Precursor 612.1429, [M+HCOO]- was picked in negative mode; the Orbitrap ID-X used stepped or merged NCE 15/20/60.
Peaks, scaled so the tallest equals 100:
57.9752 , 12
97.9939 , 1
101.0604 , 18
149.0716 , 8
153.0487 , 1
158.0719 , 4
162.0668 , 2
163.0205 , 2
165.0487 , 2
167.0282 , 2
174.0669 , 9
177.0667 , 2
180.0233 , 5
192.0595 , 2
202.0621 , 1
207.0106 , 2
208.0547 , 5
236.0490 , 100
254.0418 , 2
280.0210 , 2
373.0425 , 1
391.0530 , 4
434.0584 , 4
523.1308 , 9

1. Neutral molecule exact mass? 567.1458
2. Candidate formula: C23H29N5O8S2
3. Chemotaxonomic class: Beta lactams
4. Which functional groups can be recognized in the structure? ester, amide, lactam, carbamate, thioether, thiazole
5. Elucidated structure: CCC=C(C(=O)NC1C(=O)N2C(C(=O)OCOC(=O)C(C)(C)C)=C(COC(N)=O)CSC12)c1csc(N)n1
6. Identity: Cefcapene pivoxil
